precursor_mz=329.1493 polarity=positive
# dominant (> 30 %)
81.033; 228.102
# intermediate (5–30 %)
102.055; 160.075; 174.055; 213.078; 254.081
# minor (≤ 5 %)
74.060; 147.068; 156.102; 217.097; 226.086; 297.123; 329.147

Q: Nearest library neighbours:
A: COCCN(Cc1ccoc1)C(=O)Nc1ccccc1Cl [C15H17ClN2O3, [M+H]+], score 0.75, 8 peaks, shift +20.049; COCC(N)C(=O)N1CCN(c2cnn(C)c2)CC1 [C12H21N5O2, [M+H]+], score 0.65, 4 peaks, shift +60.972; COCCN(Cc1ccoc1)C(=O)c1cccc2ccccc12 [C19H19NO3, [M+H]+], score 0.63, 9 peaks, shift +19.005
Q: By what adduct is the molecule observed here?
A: [M+H]+
Q: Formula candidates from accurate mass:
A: C18H20N2O4 (-0.9 ppm), C13H29ClN2OS2 (+3.2 ppm), C12H29N2O2PS2 (+3.7 ppm); 25 CHNOPSFCl formulas within 5 ppm
Q: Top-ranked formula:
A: C18H20N2O4
Q: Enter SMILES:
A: c1c(OC)ccc2cc(C(=O)N(CCOC)Cc3ccoc3)[nH]c12
Q: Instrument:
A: Orbitrap ID-X
Q: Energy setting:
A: NCE 20%
